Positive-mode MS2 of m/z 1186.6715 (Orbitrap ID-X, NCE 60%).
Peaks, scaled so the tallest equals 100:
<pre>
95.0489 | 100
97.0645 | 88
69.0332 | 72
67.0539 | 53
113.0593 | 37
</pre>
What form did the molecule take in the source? [M+NH4]+
Precursor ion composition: C60H100NO22+
Main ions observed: 113.0593 C6H9O2+; 97.0645 C6H9O+; 95.0489 C6H7O+; 69.0332 C4H5O+; 67.0539 C5H7+
Write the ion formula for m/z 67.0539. C5H7+
From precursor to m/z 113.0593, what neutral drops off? C54H91NO20
What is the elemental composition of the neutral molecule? C60H96O22
Assign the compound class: Steroids and steroid derivatives
List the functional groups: ester, ketone, alcohol, methoxy, glycoside, steroid-type tetracycle
Output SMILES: CC=C(C)C(=O)OC1CC2C(CC=C3CC(OC4CC(OC)C(OC5CC(OC)C(OC6CC(OC)C(OC7CC(OC)C(OC8OC(CO)C(O)C(O)C8O)C(C)O7)C(C)O6)C(C)O5)C(C)O4)CCC32C)C2(O)CCC(C(C)=O)C12C
Compound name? Hoodigoside I
Known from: Hoodia gordonii
